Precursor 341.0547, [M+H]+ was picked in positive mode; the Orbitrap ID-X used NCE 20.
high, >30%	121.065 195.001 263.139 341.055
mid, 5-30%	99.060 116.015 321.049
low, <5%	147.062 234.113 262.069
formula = C10H14F2N4O3S2
smiles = CS(=O)(=O)Nc1nnc(NC(=O)C2CCCC(F)(F)C2)s1
